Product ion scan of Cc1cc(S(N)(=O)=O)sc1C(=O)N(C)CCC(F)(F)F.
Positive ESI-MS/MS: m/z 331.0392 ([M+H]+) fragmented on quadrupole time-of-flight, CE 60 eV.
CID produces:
strong (>30%): 77.003 90.035 94.996 [C5H3S+] 122.990 [C6H3OS+] 157.950
medium (5-30%): 68.980 77.020 [C3H3F2+] 186.952 [C6H3O3S2+]
Collision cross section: 165.4
